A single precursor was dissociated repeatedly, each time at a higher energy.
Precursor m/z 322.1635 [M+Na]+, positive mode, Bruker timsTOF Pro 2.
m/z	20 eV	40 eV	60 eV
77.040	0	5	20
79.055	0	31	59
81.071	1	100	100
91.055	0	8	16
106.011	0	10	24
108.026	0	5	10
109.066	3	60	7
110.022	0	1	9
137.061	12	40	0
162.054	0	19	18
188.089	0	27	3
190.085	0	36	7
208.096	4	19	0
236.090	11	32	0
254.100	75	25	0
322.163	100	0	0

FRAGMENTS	254.100 C11H13N5NaO+
FORMULA	C16H21N5O
SMILES	c1cc(C(=O)N2CCCC(c3n[nH]c(C4CC4)n3)C2)c(C)[nH]1
NAME	3-(5-cyclopropyl-1H-1,2,4-triazol-3-yl)-1-(2-methyl-1H-pyrrole-3-carbonyl)piperidine
